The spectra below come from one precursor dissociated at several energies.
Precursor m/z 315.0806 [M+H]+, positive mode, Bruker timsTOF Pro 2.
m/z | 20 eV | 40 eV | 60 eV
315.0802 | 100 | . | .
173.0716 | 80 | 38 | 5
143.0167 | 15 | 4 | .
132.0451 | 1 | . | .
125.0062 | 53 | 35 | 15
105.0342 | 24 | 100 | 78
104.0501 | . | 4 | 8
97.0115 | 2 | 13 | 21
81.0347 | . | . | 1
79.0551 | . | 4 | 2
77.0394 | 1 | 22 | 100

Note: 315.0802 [C16H15N2O3S+] is the top peak at low CE, replaced by 77.0394 [C6H5+] once the energy is high.
1. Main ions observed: 173.0716 C10H9N2O+, 143.0167 C6H7O2S+, 125.0062 C6H5OS+, 97.0115 C5H5S+, 77.0394 C6H5+
2. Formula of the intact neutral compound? C16H14N2O3S
3. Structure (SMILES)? CC(c1noc(-c2ccccc2)n1)S(=O)(=O)c1ccccc1
4. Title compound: 3-[1-(benzenesulfonyl)ethyl]-5-phenyl-1,2,4-oxadiazole
